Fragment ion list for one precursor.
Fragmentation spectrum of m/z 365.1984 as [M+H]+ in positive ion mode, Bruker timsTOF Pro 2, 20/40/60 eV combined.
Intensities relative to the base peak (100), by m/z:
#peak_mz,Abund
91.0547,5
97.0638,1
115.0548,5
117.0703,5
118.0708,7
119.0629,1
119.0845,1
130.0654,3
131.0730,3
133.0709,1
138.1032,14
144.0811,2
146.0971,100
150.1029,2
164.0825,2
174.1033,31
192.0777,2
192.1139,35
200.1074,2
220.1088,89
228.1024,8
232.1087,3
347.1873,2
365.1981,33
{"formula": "C21H24N4O2", "smiles": "C1CC1c1n[nH]c(NC(=O)C2CC(=O)N(c3ccc4c(c3)CCC4)C2)c1C"}
